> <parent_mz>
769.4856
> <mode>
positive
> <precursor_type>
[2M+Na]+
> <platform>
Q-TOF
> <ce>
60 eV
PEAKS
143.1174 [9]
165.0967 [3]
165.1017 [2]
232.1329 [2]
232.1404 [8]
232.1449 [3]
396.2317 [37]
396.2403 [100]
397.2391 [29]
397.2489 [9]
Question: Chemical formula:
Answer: C20H31N5O2
Question: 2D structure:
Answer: CNC(=O)C1CCCN(C(=O)NCC2CCN(Cc3ccncc3)CC2)C1
